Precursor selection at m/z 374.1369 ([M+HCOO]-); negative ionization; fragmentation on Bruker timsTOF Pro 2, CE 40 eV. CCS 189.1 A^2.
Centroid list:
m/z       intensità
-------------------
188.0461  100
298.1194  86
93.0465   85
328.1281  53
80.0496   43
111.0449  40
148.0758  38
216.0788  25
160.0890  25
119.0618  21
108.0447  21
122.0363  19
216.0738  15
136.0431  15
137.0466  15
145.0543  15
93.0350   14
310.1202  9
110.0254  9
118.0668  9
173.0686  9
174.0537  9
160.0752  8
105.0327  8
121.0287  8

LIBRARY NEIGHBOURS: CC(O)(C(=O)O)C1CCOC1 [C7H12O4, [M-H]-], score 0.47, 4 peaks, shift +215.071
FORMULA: C17H19N3O4
PRECURSOR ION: C18H20N3O6-
FRAGMENTS: 298.1194 C16H16N3O3-, 216.0788 C11H10N3O2-, 188.0461 C9H6N3O2-, 160.0890 C9H10N3-, 148.0758 C9H10NO-, 111.0449 C6H7O2-, 93.0465 C5H5N2-, 80.0496 C5H6N-
RDBE: 10
NAME: 5-(hydroxymethyl)-3-methyl-N-[2-oxo-1-(pyridin-3-yl)piperidin-3-yl]furan-2-carboxamide
SMILES: Cc1cc(CO)oc1C(=O)NC1CCCN(c2cccnc2)C1=O
